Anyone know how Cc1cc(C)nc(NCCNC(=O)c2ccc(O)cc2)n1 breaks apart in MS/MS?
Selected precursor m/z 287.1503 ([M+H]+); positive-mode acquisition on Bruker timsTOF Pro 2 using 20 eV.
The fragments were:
LARGE | 121.029 [C7H5O2+], 164.071 [C9H10NO2+], 167.130 [C8H15N4+], 269.140 [C15H17N4O+], 287.151 [C15H19N4O2+]
MEDIUM | 124.087 [C6H10N3+], 150.103 [C8H12N3+]
